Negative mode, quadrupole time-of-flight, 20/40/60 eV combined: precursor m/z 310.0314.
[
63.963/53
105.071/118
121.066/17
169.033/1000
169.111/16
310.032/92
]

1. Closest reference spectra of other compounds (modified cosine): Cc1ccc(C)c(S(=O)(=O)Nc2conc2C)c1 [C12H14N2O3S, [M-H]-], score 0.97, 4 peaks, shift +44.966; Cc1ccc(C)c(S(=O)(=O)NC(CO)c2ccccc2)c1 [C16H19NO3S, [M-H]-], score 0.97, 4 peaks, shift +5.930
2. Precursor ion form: [M-H]-
3. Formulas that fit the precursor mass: C11H9N3O8 (-0.9 ppm), C8H13ClF3NO6 (+1.1 ppm), C14H14ClNO3S (+1.2 ppm), C17H7F2NO3 (-2.3 ppm); 75 CHNOPSFCl formulas within 10 ppm
4. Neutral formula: C14H14ClNO3S
5. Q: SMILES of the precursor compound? Cc1ccc(C)c(S(=O)(=O)Nc2cc(Cl)ccc2O)c1
6. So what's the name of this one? N-(5-chloro-2-hydroxyphenyl)-2,5-dimethylbenzene-1-sulfonamide
